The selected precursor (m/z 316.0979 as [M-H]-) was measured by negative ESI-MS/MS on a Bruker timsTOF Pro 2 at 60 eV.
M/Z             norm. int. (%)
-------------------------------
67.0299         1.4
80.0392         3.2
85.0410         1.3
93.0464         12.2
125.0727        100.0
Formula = C12H19N3O5S
Smiles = COCCn1cc(S(=O)(=O)N2CCCCC2C(=O)O)cn1
